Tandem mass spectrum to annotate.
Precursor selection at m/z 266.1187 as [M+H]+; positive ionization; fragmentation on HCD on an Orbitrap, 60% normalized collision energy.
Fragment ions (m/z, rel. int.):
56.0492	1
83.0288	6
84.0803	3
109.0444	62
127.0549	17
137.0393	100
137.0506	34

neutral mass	265.1114
fragments	137.0393 C8H6FO+, 109.0444 C7H6F+, 84.0803 C5H10N+
formula	C14H16FNO3
smiles	Cc1cc(C(=O)N2CCCC(C(=O)O)C2)ccc1F
